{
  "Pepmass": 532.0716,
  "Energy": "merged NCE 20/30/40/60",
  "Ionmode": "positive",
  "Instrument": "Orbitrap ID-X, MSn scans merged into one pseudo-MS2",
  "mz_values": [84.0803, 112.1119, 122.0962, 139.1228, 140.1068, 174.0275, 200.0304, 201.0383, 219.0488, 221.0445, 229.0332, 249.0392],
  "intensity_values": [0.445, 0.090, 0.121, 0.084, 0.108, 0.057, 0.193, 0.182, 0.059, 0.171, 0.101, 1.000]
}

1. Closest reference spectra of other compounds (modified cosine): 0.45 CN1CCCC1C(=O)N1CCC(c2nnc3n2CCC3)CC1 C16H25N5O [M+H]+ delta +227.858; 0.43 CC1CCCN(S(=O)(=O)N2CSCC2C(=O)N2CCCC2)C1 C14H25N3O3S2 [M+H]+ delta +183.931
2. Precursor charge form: [M+H]+
3. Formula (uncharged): C21H21F3IN3O2
4. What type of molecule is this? Benzene and substituted derivatives / Benzoic acids and derivatives
5. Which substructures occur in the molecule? amide, alcohol, secondary amine, aniline nitrogen, benzene ring, piperidine, aryl fluoride
6. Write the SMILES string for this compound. O=C(c1ccc(F)c(F)c1Nc1ccc(I)cc1F)N1CC(O)(C2CCCCN2)C1
7. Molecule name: Cobimetinib
